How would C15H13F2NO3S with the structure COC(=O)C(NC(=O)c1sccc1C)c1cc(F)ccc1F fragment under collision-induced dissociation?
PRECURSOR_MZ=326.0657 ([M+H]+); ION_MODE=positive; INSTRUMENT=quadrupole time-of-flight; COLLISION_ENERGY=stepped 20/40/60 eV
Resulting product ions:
97.011:74[C5H5S+] 125.006:999[C6H5OS+] 127.003:54
